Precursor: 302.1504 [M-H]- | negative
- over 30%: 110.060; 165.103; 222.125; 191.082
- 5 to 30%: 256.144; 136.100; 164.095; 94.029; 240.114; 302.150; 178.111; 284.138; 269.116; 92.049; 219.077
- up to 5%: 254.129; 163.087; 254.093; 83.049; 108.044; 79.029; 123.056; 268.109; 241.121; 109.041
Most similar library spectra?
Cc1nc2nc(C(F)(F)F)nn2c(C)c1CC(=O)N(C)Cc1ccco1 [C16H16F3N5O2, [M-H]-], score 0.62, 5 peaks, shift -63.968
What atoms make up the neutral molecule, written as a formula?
C16H21N3O3
List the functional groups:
amide, furan, pyrimidine
Structural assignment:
Cc1nc(C(C)(C)C)[nH]c(=O)c1C(=O)N(C)Cc1ccco1
Instrument:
Bruker timsTOF Pro 2
Energy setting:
40 eV
Collision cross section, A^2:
189.7
